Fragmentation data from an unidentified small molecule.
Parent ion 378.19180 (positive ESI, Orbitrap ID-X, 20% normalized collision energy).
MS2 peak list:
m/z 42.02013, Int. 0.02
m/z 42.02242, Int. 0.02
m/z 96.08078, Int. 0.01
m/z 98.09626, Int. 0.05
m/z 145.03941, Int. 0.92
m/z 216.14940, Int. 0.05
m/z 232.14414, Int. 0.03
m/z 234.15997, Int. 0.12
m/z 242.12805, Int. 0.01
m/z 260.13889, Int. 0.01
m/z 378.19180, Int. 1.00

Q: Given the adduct [M+H]+, what is the neutral mass? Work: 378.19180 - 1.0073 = 377.1845 Da.
Formula: C21H23N5O2, -1.7 ppm, RDBE 13 (one of 32 candidates at 5 ppm).
Identify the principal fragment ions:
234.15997 C13H20N3O+, loss of C8H4N2O
216.14940 C13H18N3+, loss of C8H6N2O2
145.03941 C8H5N2O+, loss of C13H19N3O
98.09626 C6H12N+, loss of C15H12N4O2
Likely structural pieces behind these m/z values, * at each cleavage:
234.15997 *N1CCC(Cn2nc3c(cc2=O)CCC3)CC1
145.03941 *C(=O)c1ccc2nc[nH]c2c1
98.09626 *CC1CCN(*)CC1
Annotation: O=C(c1ccc2nc[nH]c2c1)N1CCC(Cn2nc3c(cc2=O)CCC3)CC1, C21H23N5O2
